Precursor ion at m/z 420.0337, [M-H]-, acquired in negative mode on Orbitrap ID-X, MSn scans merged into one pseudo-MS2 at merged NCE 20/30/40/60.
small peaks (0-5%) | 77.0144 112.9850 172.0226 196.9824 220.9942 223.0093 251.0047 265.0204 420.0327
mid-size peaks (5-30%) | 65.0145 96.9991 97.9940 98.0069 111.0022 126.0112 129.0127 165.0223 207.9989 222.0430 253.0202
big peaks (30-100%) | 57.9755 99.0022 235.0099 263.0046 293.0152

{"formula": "C19H17Cl2N3O2S", "precursor_ion": "C19H16Cl2N3O2S-", "groups": "amide; alcohol; thioether; benzene ring; imidazole; aryl chloride", "smiles": "O=C(CSc1ncc(CO)n1Cc1ccc(Cl)cc1)Nc1cccc(Cl)c1"}
